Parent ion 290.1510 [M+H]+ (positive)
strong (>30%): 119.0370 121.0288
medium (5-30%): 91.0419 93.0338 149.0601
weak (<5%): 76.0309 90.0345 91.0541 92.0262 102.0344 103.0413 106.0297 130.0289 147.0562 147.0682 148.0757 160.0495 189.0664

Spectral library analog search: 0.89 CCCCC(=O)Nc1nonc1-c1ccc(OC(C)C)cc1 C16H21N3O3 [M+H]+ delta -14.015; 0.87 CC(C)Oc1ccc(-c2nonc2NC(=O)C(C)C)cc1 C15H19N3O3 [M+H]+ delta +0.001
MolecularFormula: C15H19N3O3
Total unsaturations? 8
Enter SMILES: CCOc1ccc(-c2nonc2NC(=O)CC(C)C)cc1
Instrument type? Bruker timsTOF Pro 2
Energy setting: 60 eV
Collision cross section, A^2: 171.3
